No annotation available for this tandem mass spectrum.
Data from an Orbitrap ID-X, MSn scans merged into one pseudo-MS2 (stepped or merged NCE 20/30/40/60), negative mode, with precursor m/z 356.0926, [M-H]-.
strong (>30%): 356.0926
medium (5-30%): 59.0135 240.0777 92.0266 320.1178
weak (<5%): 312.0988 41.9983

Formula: C16H21Cl2N3O2
Name: Bendamustine
Smiles: Cn1c(CCCC(=O)O)nc2cc(N(CCCl)CCCl)ccc21
